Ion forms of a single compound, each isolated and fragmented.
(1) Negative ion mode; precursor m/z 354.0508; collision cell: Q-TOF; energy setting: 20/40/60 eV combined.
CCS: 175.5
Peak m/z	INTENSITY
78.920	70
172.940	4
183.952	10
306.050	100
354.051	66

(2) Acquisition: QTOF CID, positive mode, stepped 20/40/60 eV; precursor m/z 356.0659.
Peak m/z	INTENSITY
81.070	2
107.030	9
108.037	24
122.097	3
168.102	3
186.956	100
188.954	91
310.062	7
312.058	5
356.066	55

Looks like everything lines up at 355.0581 from 354.0508 as [M-H]-, 355.0586 from 356.0659 as [M+H]+ neutral.
Question: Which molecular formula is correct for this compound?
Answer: C16H19BrFNO2
Question: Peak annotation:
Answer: from the [M+H]+ precursor, 310.062 C15H18BrFN+, 186.956 C7H5BrF+, 168.102 C9H14NO2+, 108.037 C7H5F+, 107.030 C7H4F+
Question: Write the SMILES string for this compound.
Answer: O=C(O)C1CC2CCCCC2N1Cc1ccc(Br)cc1F
